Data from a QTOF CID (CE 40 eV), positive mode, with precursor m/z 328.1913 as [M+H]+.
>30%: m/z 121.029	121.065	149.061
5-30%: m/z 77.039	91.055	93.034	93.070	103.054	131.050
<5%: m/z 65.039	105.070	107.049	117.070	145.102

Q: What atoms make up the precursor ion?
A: C20H26NO3+
Q: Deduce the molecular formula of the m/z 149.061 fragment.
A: C9H9O2+
Q: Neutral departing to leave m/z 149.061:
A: C11H17NO
Q: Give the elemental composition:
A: C20H25NO3
Q: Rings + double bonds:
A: 9
Q: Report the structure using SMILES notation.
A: CCOc1ccccc1C(=O)NCC(C)(CO)Cc1ccccc1
Q: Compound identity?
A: N-(2-benzyl-3-hydroxy-2-methylpropyl)-2-ethoxybenzamide
